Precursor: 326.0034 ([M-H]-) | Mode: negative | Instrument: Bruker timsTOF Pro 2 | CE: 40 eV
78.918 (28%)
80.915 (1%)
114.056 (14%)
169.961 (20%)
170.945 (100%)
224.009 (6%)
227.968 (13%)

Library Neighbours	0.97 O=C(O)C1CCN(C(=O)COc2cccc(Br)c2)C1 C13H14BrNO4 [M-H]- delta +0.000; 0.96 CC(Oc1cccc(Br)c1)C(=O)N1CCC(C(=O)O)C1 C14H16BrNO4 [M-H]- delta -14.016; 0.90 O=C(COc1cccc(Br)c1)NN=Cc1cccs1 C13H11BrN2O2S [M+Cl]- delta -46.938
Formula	C13H14BrNO4
Precursor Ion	C13H13BrNO4-
Groups	carboxylic acid, amide, benzene ring, pyrrolidine, aryl bromide
Smiles	O=C(O)C1CCN(C(=O)COc2ccc(Br)cc2)C1
